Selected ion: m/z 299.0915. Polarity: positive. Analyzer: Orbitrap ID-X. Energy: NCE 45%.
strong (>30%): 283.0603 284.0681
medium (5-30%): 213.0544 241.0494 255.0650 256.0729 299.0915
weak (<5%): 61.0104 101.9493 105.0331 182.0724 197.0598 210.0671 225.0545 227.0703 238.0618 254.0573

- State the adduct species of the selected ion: [M+H]+
- Which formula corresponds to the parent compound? C17H14O5
- Proposed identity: 5-Hydroxy-3,7-dimethoxyflavone
- SMILES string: COc1cc(O)c2c(=O)c(OC)c(-c3ccccc3)oc2c1
